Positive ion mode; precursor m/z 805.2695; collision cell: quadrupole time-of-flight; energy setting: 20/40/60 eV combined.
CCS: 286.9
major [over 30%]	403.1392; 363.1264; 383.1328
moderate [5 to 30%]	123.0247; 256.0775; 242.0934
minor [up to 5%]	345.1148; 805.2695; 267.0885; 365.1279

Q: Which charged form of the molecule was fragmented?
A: [2M+H]+
Q: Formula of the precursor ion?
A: C40H35F6N8O4+
Q: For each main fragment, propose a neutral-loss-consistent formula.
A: 345.1148 C20H14FN4O+
Q: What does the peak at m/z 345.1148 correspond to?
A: C20H14FN4O+
Q: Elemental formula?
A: C20H17F3N4O2
Q: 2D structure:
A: Cc1ccc(C(=O)Nc2c(C(F)F)n[nH]c2C)cc1NC(=O)c1ccccc1F
